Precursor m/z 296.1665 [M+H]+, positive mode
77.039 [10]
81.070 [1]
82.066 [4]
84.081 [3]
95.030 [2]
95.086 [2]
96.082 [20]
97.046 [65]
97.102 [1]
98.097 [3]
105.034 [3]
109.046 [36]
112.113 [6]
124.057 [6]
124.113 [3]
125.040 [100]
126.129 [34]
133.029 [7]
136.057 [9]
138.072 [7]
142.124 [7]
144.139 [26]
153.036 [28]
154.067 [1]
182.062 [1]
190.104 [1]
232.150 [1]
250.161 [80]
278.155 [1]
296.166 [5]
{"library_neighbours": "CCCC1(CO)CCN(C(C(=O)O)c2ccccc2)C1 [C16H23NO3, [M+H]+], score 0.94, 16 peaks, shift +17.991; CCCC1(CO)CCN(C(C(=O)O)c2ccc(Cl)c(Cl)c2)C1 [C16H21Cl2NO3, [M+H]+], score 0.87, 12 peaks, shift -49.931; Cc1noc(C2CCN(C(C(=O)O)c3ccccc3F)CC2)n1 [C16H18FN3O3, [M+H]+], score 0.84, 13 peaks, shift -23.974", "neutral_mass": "295.1584", "candidate_formulas": "C9H22FN7OS (+0.6 ppm), C16H22FNO3 (+2.9 ppm), C13H27Cl2N3 (+3.5 ppm); 18 CHNOPSFCl formulas within 10 ppm", "formula": "C16H22FNO3", "precursor_ion": "C16H23FNO3+", "neutral_losses": "CH2O2 (formic acid (or H2O + CO)) to 250.161", "groups": "carboxylic acid; alcohol; tertiary amine; benzene ring; pyrrolidine; aryl fluoride", "smiles": "O=C(O)C(c1ccccc1F)N1CCC(CO)(CCC)C1", "instrument": "Bruker timsTOF Pro 2", "collision_energy": "40 eV", "ccs": "165.8"}
